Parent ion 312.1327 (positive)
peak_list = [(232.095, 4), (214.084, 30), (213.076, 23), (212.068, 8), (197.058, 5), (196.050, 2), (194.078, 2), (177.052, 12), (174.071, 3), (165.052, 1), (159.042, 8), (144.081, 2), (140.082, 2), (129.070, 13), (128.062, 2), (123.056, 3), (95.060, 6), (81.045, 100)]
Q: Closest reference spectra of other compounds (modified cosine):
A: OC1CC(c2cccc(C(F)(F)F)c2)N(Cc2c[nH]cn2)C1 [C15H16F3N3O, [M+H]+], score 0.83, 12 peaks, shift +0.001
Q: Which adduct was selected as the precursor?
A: [M+H]+
Q: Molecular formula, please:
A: C15H16F3N3O
Q: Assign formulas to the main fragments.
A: 214.084 C11H11F3N+; 213.076 C11H10F3N+; 81.045 C4H5N2+
Q: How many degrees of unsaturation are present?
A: 8
Q: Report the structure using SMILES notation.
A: OC1CC(c2cccc(C(F)(F)F)c2)N(Cc2cc[nH]n2)C1
Q: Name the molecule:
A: 1-[(1H-pyrazol-3-yl)methyl]-5-[3-(trifluoromethyl)phenyl]pyrrolidin-3-ol
Q: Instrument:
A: Bruker timsTOF Pro 2
Q: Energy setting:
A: 40 eV
Q: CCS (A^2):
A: 167.2
